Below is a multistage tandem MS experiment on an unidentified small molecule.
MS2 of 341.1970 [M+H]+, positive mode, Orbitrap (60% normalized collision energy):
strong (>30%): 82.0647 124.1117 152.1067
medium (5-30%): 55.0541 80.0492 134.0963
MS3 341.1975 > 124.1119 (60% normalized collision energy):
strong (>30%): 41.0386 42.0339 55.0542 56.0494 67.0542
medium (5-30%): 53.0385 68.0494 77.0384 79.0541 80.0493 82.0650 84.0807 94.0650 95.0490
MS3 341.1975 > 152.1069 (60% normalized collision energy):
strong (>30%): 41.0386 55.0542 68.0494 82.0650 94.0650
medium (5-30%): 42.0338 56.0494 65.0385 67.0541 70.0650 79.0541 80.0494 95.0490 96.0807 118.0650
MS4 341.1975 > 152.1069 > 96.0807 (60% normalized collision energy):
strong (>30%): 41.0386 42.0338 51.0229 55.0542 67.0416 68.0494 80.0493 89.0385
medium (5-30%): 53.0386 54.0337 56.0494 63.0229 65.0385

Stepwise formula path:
C19H25N4O2+ -(C11H11N3O2)-> C8H14N+
C19H25N4O2+ -(C10H11N3O)-> C9H14NO+ -(C3H4O)-> C6H10N+
formula: C19H24N4O2
smiles: CNC(=O)c1cc2cc(NC(=O)C3CCN(C4CC4)CC3)ccc2[nH]1
